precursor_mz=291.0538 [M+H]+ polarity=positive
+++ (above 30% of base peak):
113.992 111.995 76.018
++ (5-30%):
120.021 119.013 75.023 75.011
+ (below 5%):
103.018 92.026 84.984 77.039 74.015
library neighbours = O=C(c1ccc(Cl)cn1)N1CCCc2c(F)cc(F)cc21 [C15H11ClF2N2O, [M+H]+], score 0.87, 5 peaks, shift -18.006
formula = C14H11ClN2O3
fragments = 119.013 C7H3O2+, 111.995 C5H3ClN+, 76.018 C5H2N+
diagnostic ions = 77.039 = phenyl
smiles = COC(=O)c1ccc(NC(=O)c2cc(Cl)ccn2)cc1
instrument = Bruker timsTOF Pro 2
collision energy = 60 eV
ccs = 169.7
